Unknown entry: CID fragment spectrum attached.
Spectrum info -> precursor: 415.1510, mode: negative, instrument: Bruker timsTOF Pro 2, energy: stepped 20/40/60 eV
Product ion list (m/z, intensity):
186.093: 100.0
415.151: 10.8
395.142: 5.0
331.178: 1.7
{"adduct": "[M-H]-", "formula": "C22H25FN2O3S", "name": "2-[1-(2-fluorophenyl)cyclopentanecarbonyl]-N-methyl-1,2,3,4-tetrahydroisoquinoline-5-sulfonamide", "smiles": "C1c2cccc(S(=O)(=O)NC)c2CCN1C(=O)C1(c2ccccc2F)CCCC1"}
